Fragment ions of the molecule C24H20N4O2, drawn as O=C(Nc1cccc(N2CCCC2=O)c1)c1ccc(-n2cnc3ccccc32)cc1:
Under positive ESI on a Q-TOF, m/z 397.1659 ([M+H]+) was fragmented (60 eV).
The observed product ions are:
m/z 104.0494(33);115.0546(21);117.0574(32);132.0444(35);160.0757(55);166.0654(177);192.0687(219);193.0763(999);221.0711(527)
Collision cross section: 196.1
